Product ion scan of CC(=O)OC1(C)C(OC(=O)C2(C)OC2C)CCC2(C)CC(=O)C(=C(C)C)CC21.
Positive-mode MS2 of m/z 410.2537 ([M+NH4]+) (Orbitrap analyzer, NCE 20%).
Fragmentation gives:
95.0855 379 C7H11+
123.0804 422 C8H11O+
137.0961 24 C9H13O+
189.1639 59 C14H21+
217.1589 999 C15H21O+
333.2061 297 C20H29O4+
